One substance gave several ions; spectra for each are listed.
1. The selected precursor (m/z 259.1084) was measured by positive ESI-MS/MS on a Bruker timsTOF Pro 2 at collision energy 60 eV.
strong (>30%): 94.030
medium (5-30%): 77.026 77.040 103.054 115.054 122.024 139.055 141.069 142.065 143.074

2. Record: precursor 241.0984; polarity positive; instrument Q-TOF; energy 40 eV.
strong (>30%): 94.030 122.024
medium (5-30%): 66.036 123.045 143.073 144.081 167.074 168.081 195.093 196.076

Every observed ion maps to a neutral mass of 258.1011 from 259.1084 as [M+H]+, 258.1017 from 241.0984 as [M+H-H2O]+.
Formula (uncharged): C14H14N2O3
Annotated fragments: from the [M+H-H2O]+ precursor, 195.093 C13H11N2+, 122.024 C6H4NO2+, 94.030 C5H4NO+, 66.036 C4H4N+
Which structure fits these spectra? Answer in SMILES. c1c(C(=O)Nc2cc(CO)ccc2C)cc[nH]c1=O
